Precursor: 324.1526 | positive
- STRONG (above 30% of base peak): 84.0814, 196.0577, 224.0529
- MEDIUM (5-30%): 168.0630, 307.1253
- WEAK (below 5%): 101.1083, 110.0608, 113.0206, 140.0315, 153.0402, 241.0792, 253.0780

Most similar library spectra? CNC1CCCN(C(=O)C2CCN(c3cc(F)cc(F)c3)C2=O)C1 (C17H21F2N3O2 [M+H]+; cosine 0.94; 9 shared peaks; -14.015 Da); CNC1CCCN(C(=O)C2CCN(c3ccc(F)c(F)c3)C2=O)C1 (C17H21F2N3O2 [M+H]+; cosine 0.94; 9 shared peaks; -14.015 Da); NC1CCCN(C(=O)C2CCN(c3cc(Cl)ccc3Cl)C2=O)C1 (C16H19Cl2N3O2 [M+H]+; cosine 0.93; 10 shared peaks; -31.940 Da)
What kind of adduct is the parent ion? [M+H]+
Possible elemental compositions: C8H21ClF3N7O (+1.6 ppm), C16H19F2N3O2 (+2.4 ppm), C19H18FN3O (+6.0 ppm); 33 CHNOPSFCl formulas within 10 ppm
What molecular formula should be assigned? C16H19F2N3O2
Structure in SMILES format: NC1CCCN(C(=O)C2CCN(c3cc(F)cc(F)c3)C2=O)C1
Identity: 3-(3-aminopiperidine-1-carbonyl)-1-(3,5-difluorophenyl)pyrrolidin-2-one
Instrument: Bruker timsTOF Pro 2
Which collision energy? 40 eV
Collision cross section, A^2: 177.6
